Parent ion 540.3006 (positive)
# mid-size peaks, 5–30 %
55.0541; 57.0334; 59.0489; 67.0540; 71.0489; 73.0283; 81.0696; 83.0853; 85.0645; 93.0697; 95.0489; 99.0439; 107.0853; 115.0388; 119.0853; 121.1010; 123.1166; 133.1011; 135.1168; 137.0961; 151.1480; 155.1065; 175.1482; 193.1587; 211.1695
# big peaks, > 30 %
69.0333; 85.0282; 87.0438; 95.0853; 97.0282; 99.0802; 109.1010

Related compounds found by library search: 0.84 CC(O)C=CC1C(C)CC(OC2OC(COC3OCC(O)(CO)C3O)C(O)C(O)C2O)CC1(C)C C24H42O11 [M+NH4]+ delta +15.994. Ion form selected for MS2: [M+NH4]+. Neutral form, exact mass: 522.2676. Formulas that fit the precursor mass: C29H44ClO4P (+0.4 ppm), C24H42O12 (-1.6 ppm), C25H47Cl2F3OS (-1.7 ppm); 129 CHNOPSFCl formulas within 5 ppm. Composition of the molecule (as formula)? C24H42O12. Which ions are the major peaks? 99.0802 C6H11O+, 85.0282 C4H5O2+, 69.0333 C4H5O+. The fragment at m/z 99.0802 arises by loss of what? C18H35NO11. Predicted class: Carbohydrates and carbohydrate conjugates. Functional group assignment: alcohol, glycoside. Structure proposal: CC1CCC2(O1)C(C)(C)CC(OC1OC(COC3OCC(O)(CO)C3O)C(O)C(O)C1O)CC2(C)O. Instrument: Orbitrap ID-X. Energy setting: NCE 60%.
